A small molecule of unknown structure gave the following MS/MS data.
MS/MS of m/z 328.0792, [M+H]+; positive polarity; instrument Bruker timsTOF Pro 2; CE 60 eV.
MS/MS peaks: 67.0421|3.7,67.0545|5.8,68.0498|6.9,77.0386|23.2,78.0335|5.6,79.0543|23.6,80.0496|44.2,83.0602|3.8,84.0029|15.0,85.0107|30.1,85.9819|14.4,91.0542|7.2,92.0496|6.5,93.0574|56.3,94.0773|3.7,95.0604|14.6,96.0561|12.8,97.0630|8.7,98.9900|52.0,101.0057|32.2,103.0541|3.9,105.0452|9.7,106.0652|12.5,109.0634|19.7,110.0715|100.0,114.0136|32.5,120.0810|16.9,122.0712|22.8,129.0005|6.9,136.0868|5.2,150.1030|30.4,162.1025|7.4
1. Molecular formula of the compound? C13H17N3O3S2
2. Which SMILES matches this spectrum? COc1ccsc1S(=O)(=O)Nc1cc(C2CCCC2)[nH]n1
3. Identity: N-(5-cyclopentyl-1H-pyrazol-3-yl)-3-methoxythiophene-2-sulfonamide
